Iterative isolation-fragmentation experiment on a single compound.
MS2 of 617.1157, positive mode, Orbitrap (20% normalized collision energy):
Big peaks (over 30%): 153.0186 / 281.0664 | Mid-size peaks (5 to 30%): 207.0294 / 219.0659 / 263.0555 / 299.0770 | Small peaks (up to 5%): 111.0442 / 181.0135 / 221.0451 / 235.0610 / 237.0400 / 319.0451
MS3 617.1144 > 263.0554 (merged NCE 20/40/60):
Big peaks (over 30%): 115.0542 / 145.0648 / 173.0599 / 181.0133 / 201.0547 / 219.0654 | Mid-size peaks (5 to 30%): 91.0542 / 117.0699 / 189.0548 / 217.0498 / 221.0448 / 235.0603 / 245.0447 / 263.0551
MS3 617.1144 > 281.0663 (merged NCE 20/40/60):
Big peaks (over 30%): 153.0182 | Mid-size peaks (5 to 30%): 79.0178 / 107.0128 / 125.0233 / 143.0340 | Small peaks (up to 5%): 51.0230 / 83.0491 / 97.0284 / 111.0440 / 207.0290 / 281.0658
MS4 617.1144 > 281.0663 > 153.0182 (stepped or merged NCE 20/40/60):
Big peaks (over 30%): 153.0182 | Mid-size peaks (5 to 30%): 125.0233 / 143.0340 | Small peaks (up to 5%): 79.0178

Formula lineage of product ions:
C28H25O16+ -(C15H14O10)-> C13H11O6+
C28H25O16+ -(C15H12O9)-> C13H13O7+ -(C6H8O3)-> C7H5O4+
{"adduct": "[M+H]+", "formula": "C28H24O16", "smiles": "CC1OC(Oc2c(-c3cc(O)c(O)c(O)c3)oc3cc(O)cc(O)c3c2=O)C(OC(=O)c2cc(O)c(O)c(O)c2)C(O)C1O", "name": "Gallomyricitrin", "reported_from": "Phedimus selskianus, Morella rubra"}
